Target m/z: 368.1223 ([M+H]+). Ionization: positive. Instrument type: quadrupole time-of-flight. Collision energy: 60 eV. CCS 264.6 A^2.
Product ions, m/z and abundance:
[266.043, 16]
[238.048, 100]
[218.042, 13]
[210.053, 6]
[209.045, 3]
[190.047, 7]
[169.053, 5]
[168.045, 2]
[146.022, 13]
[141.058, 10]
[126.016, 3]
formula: C17H16F3N3O3
smiles: CN(C)C(=O)CNC(=O)c1ccc(Oc2ccc(C(F)(F)F)cn2)cc1
